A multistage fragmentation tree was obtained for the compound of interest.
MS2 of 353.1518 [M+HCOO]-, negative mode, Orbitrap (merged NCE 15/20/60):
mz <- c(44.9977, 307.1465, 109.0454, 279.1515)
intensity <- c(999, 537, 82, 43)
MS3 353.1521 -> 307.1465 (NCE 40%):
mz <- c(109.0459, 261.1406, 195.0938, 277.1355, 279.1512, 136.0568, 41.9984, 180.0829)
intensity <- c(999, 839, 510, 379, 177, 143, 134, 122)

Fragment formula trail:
C17H22FN2O5- -(CH2O2)-> C16H20FN2O3-
Composition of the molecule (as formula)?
C16H21FN2O3
Compound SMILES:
Cc1ccc(CNC(=O)CN2CCCCC(O)C2=O)cc1F
